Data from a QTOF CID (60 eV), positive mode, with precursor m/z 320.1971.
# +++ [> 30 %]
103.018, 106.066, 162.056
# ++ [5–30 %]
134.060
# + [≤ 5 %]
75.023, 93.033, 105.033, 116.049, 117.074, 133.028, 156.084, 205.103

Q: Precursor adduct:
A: [M+H]+
Q: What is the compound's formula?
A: C17H25N3O3
Q: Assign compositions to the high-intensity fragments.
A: 162.056 C9H8NO2+, 106.066 C7H8N+, 103.018 C7H3O+
Q: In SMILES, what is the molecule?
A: CNC(=O)c1cccc(C(=O)N2CCCN(C(C)CO)CC2)c1
